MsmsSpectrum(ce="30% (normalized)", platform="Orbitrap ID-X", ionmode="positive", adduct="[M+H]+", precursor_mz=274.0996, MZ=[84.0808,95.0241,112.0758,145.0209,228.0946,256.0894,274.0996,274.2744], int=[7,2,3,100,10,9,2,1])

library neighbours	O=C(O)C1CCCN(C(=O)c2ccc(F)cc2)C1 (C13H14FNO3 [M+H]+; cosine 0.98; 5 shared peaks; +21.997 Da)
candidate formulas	C11H13F2N3O3 (-0.6 ppm), C7H12FN9S (+1.0 ppm), C8H20ClN3O3S (+3.4 ppm), C14H12FN3O2 (+3.5 ppm), C8H14F3N3O4 (-4.8 ppm); 14 CHNOPSFCl formulas within 5 ppm
formula	C11H13F2N3O3
fragments	256.0894 C11H12F2N3O2+, 228.0946 C10H12F2N3O+, 145.0209 C5H3F2N2O+, 84.0808 C5H10N+
smiles	FC(F)n1cc(C(=O)N2CCCC(C(=O)O)C2)cn1
